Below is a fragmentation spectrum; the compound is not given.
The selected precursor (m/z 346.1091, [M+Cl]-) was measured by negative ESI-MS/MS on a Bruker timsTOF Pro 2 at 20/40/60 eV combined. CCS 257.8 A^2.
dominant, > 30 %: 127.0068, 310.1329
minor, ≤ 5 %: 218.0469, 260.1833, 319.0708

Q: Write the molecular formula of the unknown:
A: C15H22ClN3O2
Q: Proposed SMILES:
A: COC1CCC(CCNC(=O)Nc2cncc(Cl)c2)CC1
